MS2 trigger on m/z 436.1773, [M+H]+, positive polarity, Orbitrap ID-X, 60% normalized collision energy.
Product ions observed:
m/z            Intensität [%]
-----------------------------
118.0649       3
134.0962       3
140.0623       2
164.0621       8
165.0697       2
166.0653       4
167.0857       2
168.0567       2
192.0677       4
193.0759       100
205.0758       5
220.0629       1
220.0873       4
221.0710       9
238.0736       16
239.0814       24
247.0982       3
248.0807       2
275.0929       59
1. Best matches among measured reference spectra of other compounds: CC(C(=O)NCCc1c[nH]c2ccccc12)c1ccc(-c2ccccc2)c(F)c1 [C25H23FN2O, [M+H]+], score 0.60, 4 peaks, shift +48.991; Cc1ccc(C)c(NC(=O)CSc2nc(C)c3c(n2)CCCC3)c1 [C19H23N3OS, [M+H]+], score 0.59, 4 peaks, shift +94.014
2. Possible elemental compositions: C26H21N5O2 (+1.1 ppm), C17H36Cl2NO5P (-1.8 ppm), C26H29NOS2 (+2.2 ppm), C16H33ClF2N3O2PS (+2.9 ppm); 82 CHNOPSFCl formulas within 5 ppm
3. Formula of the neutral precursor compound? C26H21N5O2
4. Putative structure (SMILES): O=C(Cn1ncn2nc(-c3cccc4ccccc34)cc2c1=O)N1CCCc2ccccc21
